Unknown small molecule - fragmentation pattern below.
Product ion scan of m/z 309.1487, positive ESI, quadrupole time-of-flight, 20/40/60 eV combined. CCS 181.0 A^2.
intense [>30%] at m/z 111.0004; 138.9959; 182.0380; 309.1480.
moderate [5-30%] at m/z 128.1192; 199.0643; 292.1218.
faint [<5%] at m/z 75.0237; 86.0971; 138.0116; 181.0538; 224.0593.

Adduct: [M+H]+
Formula: C15H21ClN4O
Smiles: NC(=NCCNC(=O)c1ccc(Cl)cc1)NCCC1CC1
